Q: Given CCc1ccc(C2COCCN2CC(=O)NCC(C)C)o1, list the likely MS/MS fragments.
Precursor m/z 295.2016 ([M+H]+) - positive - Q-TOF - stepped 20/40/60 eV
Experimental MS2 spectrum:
over 30%: m/z 157.1343, 185.1294, 199.1448, 295.2019
5 to 30%: m/z 72.0455, 86.0972, 98.0610, 109.0658, 123.0811, 150.0922, 181.1105, 194.1185
CCS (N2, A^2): 172.4
